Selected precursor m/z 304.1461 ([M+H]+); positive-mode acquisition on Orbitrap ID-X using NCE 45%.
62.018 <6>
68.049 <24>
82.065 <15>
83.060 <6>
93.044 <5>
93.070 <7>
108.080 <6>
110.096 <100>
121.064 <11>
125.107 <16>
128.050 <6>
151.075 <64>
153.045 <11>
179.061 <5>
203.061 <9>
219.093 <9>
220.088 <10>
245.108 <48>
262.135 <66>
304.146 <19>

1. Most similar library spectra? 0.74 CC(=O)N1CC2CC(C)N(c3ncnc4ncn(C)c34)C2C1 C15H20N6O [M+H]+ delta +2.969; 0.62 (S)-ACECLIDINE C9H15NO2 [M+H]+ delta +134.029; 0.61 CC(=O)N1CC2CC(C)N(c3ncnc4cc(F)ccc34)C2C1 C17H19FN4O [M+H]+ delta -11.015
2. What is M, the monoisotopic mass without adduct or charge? 303.1383
3. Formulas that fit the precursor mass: C17H22NO2P (0.0 ppm), C8H20ClF2N7O (+0.8 ppm), C16H18FN3O2 (+1.7 ppm), C13H19F2N3O3 (-2.1 ppm), C15H23ClFNO2 (-4.3 ppm); 14 CHNOPSFCl formulas within 5 ppm
4. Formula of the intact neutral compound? C16H18FN3O2
5. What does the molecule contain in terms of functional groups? amide, benzene ring, pyrrolidine, aryl fluoride
6. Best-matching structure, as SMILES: CC(=O)N1CC2CC(C)N(c3nc4ccc(F)cc4o3)C2C1
7. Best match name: 1-[1-(6-fluoro-1,3-benzoxazol-2-yl)-2-methyl-octahydropyrrolo[2,3-c]pyrrol-5-yl]ethan-1-one
